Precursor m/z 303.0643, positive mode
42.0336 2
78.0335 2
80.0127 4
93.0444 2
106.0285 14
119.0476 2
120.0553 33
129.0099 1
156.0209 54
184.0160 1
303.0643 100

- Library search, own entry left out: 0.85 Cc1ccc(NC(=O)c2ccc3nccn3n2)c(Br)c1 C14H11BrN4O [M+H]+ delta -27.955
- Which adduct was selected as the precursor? [M+H]+
- What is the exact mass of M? 302.0571
- Provide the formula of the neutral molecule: C14H11ClN4O2
- Peak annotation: 156.0209 C7H7ClNO+, 120.0553 C6H6N3+, 106.0285 C6H4NO+
- Which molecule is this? N-(3-chloro-4-methoxyphenyl)imidazo[1,2-b]pyridazine-6-carboxamide
- Elucidated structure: COc1ccc(NC(=O)c2ccc3nccn3n2)cc1Cl
- MS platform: Orbitrap ID-X
- CE: merged NCE 15/20/45/60
